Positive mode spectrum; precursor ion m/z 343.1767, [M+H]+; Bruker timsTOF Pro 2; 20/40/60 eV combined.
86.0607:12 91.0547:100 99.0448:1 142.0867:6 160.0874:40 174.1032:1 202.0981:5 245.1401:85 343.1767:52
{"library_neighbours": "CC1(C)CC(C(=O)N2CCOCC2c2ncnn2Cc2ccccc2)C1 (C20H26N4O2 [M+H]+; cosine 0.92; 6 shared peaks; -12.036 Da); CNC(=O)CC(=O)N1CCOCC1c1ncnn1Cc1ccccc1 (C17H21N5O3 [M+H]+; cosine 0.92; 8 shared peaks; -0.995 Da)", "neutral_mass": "342.1692", "formula": "C18H22N4O3", "precursor_ion": "C18H23N4O3+", "smiles": "O=C(C1CCOC1)N1CCOCC1c1ncnn1Cc1ccccc1"}
